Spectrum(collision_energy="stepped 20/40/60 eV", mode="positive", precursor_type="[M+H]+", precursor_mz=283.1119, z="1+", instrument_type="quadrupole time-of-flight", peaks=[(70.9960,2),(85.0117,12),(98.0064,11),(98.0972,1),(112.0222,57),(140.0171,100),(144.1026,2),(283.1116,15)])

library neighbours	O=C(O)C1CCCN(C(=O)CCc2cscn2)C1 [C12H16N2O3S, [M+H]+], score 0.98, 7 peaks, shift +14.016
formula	C13H18N2O3S
fragments	140.0171 C6H6NOS+; 112.0222 C5H6NS+; 98.0064 C4H4NS+
smiles	CC1CN(C(=O)CCc2cscn2)CCC1C(=O)O
